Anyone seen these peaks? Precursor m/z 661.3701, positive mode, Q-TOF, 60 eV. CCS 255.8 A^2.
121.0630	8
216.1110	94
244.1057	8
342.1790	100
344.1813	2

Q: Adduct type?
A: [2M+Na]+
Q: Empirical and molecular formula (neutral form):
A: C17H25N3O3
Q: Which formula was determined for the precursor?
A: C34H50N6NaO6+
Q: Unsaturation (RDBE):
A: 7
Q: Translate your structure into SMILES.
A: O=C(N1CCCC(c2noc(C3CC3)n2)C1)C1(O)CCCCC1
